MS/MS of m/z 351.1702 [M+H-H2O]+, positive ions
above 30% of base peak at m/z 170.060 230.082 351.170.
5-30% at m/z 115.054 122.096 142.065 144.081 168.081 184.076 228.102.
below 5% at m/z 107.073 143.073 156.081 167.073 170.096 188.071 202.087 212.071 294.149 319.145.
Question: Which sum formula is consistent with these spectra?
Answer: C21H24N2O4
Question: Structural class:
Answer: Indolizidines
Question: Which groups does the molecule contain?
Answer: ester, lactam, methoxy, tertiary amine, benzene ring, piperidine, pyrrolidine
Question: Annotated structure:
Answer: COC(=O)C1=COC(C)C2CN3CCC4(C(=O)Nc5ccccc54)C3CC12
Question: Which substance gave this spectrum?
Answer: Uncarine A
Question: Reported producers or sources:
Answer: Uncaria tomentosa, Mitragyna speciosa, Mitragyna parvifolia and others
Question: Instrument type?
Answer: Orbitrap ID-X
Question: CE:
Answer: NCE 20/30/60 merged
